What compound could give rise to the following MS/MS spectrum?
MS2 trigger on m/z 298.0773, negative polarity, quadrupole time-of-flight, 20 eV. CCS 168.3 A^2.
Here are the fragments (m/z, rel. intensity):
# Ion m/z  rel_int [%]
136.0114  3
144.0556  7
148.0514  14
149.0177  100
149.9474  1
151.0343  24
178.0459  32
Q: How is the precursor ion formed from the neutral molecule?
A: [M-H]-
Q: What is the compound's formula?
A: C14H13N5OS
Q: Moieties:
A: secondary amine; nitrile; urea; pyridine; thiophene
Q: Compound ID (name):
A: 3-{3-cyano-4H,5H,6H,7H-thieno[2,3-c]pyridin-2-yl}-1-(pyridin-3-yl)urea
Q: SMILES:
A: N#Cc1c(NC(=O)Nc2cccnc2)sc2c1CCNC2
